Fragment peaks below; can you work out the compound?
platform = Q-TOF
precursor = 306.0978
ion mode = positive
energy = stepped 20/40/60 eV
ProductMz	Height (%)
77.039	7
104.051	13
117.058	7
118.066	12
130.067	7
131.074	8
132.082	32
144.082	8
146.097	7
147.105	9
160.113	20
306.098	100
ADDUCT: [M+H]+
FORMULA: C13H17F2NO3S
RDBE: 5
SMILES: CC1(C)CN(c2ccccc2S(=O)(=O)C(F)F)CCO1
